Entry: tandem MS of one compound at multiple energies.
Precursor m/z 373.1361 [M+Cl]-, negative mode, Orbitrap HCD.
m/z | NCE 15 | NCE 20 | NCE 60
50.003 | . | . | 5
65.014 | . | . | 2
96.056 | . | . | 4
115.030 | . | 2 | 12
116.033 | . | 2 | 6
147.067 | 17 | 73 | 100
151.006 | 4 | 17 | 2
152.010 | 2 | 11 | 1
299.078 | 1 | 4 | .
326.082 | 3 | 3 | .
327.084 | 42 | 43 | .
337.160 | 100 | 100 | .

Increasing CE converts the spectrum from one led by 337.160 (C15H19F2N6O-) to one led by 147.067 (C7H7N4-).
Question: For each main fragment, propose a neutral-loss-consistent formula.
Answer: 337.160 C15H19F2N6O-; 147.067 C7H7N4-; 115.030 C7H3N2-
Question: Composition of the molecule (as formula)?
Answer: C15H20F2N6O
Question: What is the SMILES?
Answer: Cc1cc2nccc(NC(=O)NC3CCN(CC(F)F)CC3)n2n1
